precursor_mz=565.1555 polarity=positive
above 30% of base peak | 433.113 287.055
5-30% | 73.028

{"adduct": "[M+H]+", "formula": "C26H28O14", "fragments": "433.113 C21H21O10+, 287.055 C15H11O6+, 73.028 C3H5O2+", "rdbe": "13", "groups": "phenol; alcohol; glycoside; benzene ring", "smiles": "C1(Oc2c(-c3ccc(O)cc3)oc3cc(OC4OC(C)C(O)C(O)C4O)cc(O)c3c2=O)OCC(O)C(O)C1O", "name": "Kaenpferol 3-xyloside 7-rhamnoside", "reported_from": "Vicia faba, Lotus tenuis, Lotus hirsutus, Lotus edulis", "instrument": "Orbitrap ID-X", "collision_energy": "NCE 20"}
